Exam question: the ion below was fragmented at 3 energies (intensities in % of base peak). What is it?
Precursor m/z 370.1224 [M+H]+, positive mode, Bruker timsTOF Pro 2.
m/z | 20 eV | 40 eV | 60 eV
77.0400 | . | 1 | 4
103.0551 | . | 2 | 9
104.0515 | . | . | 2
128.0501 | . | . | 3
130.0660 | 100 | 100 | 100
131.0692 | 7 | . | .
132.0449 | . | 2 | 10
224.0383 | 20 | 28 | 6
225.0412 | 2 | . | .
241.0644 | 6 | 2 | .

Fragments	224.0383 C10H10NO3S+; 132.0449 C8H6NO+; 130.0660 C9H8N+
Formula	C19H19N3O3S
Smiles	c1(N2CCCS2(=O)=O)ccc(C(=O)NCc2cc3ccccc3[nH]2)cc1
